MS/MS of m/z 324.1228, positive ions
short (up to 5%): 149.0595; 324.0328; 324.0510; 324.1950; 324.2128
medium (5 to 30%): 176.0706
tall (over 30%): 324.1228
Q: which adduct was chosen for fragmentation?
[M+H]+
Formulas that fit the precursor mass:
C19H17NO4 (-0.7 ppm), C7H17F4N7OS (+1.2 ppm), C12H23ClN3O3P (-3.2 ppm), C8H19F2N3O8 (+4.7 ppm); 28 CHNOPSFCl formulas within 5 ppm
Empirical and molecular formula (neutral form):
C19H17NO4
Determine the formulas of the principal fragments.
176.0706 C10H10NO2+; 149.0595 C9H9O2+
What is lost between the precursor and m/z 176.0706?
C9H8O2
Which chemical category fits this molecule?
Protoberberine alkaloids and derivatives
Top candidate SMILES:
c1cc2c(c3c1CC1c4cc5c(cc4CCN1C3)OCO5)OCO2
Record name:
(S)-Stylopine
Producer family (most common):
Papaveraceae
Instrument:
Orbitrap ID-X
Collision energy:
NCE 20
